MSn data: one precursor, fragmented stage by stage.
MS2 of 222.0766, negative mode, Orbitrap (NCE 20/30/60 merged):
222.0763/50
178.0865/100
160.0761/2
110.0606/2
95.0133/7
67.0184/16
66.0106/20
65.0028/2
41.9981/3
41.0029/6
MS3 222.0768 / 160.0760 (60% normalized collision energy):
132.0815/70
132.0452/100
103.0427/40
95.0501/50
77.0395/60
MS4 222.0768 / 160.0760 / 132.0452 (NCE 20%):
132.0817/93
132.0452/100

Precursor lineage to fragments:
C11H12NO4-, minus CH2O3 gives C10H10NO-, minus C2H4 gives C8H6NO-
ADDUCT: [M-H]-
FORMULA: C11H13NO4
SMILES: O=C(O)C1CCCCN1C(=O)c1ccco1
NAME: 1-(furan-2-carbonyl)piperidine-2-carboxylic acid
